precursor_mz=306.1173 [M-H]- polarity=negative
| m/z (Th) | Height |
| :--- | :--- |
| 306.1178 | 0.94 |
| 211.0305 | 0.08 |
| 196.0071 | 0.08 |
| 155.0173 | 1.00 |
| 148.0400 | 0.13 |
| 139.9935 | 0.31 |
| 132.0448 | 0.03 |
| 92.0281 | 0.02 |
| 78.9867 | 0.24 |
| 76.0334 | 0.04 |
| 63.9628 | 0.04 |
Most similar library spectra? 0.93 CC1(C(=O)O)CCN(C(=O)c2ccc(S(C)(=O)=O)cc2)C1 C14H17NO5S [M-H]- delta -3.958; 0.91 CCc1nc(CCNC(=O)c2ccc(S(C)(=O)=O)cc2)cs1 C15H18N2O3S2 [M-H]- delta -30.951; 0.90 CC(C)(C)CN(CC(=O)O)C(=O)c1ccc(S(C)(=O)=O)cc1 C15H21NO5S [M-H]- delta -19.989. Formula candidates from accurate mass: C16H21NO3S (+1.2 ppm), C17H14FN5 (+4.1 ppm), C11H21F4NO2S (+5.4 ppm), C9H18FN7O2S (+6.2 ppm), C13H25NO3S2 (-9.8 ppm); 33 CHNOPSFCl formulas within 10 ppm. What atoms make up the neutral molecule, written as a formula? C16H21NO3S. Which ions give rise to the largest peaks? 211.0305 C9H9NO3S-; 196.0071 C8H6NO3S-; 155.0173 C7H7O2S-; 139.9935 C6H4O2S-; 78.9867 CH3O2S-. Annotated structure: c1cc(C(=O)NCCC2=CCCCC2)ccc1S(C)(=O)=O. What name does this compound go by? N-[2-(cyclohex-1-en-1-yl)ethyl]-4-methanesulfonylbenzamide. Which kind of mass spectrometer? Bruker timsTOF Pro 2. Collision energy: 20/40/60 eV combined. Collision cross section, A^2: 180.5.
